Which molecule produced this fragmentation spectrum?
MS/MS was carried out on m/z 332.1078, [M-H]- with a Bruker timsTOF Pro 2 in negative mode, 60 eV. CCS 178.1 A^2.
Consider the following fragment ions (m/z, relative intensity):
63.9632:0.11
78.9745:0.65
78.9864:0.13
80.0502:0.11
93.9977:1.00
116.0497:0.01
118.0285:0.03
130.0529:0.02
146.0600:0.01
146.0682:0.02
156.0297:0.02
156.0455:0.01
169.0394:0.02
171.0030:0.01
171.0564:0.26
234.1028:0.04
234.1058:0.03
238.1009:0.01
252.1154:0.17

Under [M-H]-, neutral M equals 332.1078 + 1.0073 = 333.1151 Da.
Candidates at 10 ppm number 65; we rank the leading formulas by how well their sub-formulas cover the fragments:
C9H16FN9O2S +5.7 ppm, 100%
C16H19N3O3S +1.1 ppm, 99%
C14H24NO4PS -3.9 ppm, 99%
Tied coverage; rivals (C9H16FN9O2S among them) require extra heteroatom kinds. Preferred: C16H19N3O3S, +1.1 ppm, RDBE 9.
Explaining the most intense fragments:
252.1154 C15H14N3O-, loss of CH4O2S
171.0564 C10H7N2O-, loss of C6H11NO2S
93.9977 CH4NO2S-, loss of C15H14N2O
78.9864 CH3O2S-, loss of C15H15N3O
78.9745 HNO2S-, loss of C16H17N2O
Hence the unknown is Cn1cccc1C(=O)Nc1cccc2c1CCN(S(C)(=O)=O)C2, corresponding to C16H19N3O3S.
